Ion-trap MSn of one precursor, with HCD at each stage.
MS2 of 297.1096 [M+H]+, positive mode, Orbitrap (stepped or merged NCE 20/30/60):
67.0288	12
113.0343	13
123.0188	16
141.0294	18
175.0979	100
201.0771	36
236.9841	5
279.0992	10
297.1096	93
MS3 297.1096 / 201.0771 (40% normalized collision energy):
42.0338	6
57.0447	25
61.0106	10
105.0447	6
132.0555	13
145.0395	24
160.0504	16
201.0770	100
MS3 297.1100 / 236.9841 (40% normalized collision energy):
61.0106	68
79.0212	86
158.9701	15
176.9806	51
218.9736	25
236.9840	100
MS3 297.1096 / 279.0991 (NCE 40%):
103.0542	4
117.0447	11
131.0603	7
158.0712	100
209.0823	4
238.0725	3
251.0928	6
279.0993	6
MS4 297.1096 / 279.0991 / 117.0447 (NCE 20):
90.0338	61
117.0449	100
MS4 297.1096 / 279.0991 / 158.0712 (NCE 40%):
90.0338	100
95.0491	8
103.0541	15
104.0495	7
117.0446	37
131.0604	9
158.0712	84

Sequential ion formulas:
C14H13N6O2+, minus C4H4N2O gives C10H9N4O+
C14H13N6O2+, minus H2O gives C14H11N6O+, minus C5H3N3O gives C9H8N3+
FORMULA	C14H12N6O2
SMILES	c1(-c2cccc(NC(=O)c3ccc(=O)[nH]n3)c2)n[nH]c(C)n1
